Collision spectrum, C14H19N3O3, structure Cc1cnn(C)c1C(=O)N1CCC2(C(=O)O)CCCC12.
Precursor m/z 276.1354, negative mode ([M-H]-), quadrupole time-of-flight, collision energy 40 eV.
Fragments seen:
++ 5–30 %: m/z 232.143
+++ > 30 %: m/z 95.061 [C5H7N2-]	68.049 [C4H6N-]
CCS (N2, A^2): 189.6
